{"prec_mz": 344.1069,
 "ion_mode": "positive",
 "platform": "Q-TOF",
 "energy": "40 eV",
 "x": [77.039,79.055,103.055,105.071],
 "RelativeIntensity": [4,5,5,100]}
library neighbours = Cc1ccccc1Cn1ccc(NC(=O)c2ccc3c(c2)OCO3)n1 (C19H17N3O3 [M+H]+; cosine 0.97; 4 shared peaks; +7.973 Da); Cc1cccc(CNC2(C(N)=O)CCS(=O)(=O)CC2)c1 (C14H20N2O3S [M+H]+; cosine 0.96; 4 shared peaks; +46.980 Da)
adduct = [M+H]+
formula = C17H17N3O3S
fragments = 105.071 C8H9+; 103.055 C8H7+; 79.055 C6H7+
smiles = Cc1ccccc1CN(C)C(=O)Cn1nc(-c2cccs2)oc1=O
